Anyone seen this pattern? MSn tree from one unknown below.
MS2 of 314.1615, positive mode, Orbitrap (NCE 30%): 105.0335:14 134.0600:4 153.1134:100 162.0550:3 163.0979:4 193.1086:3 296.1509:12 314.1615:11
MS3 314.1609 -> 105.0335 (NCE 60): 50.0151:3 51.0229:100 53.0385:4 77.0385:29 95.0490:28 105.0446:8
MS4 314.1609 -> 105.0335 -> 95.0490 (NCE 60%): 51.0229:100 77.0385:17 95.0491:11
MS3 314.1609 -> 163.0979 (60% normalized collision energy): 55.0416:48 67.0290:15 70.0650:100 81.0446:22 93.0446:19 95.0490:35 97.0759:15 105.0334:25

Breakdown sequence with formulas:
C16H20N5O2+ -(C9H15N5O)-> C7H5O+
C16H20N5O2+ -(C8H9NO2)-> C8H11N4+
Adduct: [M+H]+
Formula: C16H19N5O2
Smiles: CN(C)c1ccnc(CNC(=O)CNC(=O)c2ccccc2)n1
